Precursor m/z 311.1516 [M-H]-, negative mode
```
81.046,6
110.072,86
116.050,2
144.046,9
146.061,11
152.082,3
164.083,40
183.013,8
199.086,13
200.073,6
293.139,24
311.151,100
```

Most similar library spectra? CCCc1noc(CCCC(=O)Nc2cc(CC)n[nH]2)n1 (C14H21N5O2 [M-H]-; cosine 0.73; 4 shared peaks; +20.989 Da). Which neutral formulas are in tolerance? C17H20N4O2 (+0.8 ppm), C12H23F3N4S (-2.2 ppm), C13H28O6S (-5.7 ppm), C10H25FN6S2 (+7.2 ppm), C12H26FN2O4P (-8.2 ppm); 31 CHNOPSFCl formulas within 10 ppm. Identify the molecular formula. C17H20N4O2. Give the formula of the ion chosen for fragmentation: C17H19N4O2-. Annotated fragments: 293.139 C17H17N4O-; 199.086 C12H11N2O-; 164.083 C8H10N3O-; 146.061 C9H8NO-; 110.072 C5H8N3-. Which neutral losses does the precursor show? H2O (water) to 293.139. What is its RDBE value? 10. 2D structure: O=C(CCC1Cc2ccccc2NC1=O)NCCc1ncc[nH]1. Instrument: Bruker timsTOF Pro 2. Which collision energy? stepped 20/40/60 eV. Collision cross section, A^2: 193.6.
